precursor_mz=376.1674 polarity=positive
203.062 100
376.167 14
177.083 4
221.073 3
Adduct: [M+H]+
Formula: C19H22FN3O4
Precursor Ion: C19H23FN3O4+
Fragments: 203.062 C11H8FN2O+, 177.083 C10H10FN2+
Smiles: Cc1c(C(=O)N(CCC(=O)O)C2CCOCC2)cnn1-c1ccccc1F
Name: 3-{1-[1-(2-fluorophenyl)-5-methyl-1H-pyrazol-4-yl]-N-(oxan-4-yl)formamido}propanoic acid
Instrument: Bruker timsTOF Pro 2
Collision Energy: 20 eV
Ccs: 187.9
